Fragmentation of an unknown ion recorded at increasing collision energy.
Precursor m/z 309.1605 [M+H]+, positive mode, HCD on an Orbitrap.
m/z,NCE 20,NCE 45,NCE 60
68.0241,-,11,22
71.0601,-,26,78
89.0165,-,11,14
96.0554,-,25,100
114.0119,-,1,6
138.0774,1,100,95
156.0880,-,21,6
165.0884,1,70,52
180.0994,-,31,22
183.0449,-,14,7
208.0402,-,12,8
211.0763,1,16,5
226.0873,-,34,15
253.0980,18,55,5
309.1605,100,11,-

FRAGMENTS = 253.0980 C8H13N8S+; 208.0402 C6H6N7S+; 138.0774 C5H8N5+; 68.0241 C2H2N3+
FORMULA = C12H20N8S
SMILES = CCC(C)Nc1nc(N(C)C)nc(-n2cnc(SC)n2)n1
NAME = N4-(BUTAN-2-YL)-N2,N2-DIMETHYL-6-[3-(METHYLSULFANYL)-1H-1,2,4-TRIAZOL-1-YL]-1,3,5-TRIAZINE-2,4-DIAMINE
